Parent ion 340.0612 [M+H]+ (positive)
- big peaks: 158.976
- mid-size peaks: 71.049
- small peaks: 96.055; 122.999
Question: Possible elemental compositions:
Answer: C16H12F3NO2S (-0.5 ppm), C15H15Cl2N3O2 (-0.6 ppm), C8H16F3N3O4S2 (+1.4 ppm); 50 CHNOPSFCl formulas within 5 ppm
Question: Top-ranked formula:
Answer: C15H15Cl2N3O2
Question: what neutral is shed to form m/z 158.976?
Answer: C8H11N3O2
Question: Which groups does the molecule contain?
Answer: amide; benzene ring; pyrazole; aryl chloride
Question: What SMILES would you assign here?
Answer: O=C(Nc1cnn(Cc2ccc(Cl)c(Cl)c2)c1)C1CCCO1
Question: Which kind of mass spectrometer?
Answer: Orbitrap ID-X
Question: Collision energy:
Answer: NCE 60
